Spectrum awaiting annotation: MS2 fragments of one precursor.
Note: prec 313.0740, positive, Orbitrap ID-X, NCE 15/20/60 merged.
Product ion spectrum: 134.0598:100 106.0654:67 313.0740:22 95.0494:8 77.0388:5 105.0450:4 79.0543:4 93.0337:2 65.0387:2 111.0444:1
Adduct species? [M+H]+. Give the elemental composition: C17H13ClN2O2. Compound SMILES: CN(C(=O)Oc1ccnc2cc(Cl)ccc12)c1ccccc1. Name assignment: 7-chloro-4-quinolinyl methyl(phenyl)carbamate.
